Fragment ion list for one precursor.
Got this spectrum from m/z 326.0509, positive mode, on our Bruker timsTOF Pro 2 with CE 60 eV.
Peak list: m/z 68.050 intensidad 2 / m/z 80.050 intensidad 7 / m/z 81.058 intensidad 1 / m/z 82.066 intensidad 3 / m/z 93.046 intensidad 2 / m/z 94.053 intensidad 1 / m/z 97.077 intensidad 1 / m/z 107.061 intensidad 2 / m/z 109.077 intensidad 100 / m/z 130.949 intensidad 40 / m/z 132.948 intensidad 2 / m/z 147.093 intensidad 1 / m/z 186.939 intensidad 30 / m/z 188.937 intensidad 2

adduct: [M+H]+
formula: C13H16BrN3O2
smiles: Cc1cc(C(=O)N(C)Cc2cnn(C)c2C)oc1Br
name: 5-bromo-N-[(1,5-dimethyl-1H-pyrazol-4-yl)methyl]-N,4-dimethylfuran-2-carboxamide
